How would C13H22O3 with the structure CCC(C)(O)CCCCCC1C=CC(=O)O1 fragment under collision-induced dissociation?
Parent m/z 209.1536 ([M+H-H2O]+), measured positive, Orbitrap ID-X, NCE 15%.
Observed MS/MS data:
# dominant (>30%)
107.085, 123.117, 149.132, 163.148, 191.143, 209.154
# intermediate (5-30%)
69.070, 81.070, 83.085, 93.070, 95.085, 173.133
